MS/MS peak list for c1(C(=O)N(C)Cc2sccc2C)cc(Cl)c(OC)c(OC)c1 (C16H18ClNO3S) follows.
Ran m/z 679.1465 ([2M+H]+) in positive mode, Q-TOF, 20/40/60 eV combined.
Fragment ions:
>30%	199.016 [C9H8ClO3+], 111.027 [C6H7S+]
5-30%	185.037, 242.058 [C11H13ClNO3+]
CCS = 247.5
